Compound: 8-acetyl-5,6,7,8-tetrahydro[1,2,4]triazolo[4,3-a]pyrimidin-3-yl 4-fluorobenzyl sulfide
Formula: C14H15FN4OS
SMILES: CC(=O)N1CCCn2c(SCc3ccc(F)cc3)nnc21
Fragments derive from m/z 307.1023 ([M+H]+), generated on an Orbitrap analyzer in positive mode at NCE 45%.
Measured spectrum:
109.0447;100
156.0462;80
265.0916;45
198.0568;27
169.0542;6
307.1021;5
